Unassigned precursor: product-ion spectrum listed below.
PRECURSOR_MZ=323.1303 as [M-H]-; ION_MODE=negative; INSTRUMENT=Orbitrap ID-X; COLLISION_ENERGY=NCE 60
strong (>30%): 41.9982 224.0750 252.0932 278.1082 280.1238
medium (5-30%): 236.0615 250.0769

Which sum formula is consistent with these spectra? C18H17FN4O
Which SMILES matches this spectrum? NC(=O)c1cccc2[nH]c(-c3ccc(C4CCCN4)cc3F)nc12
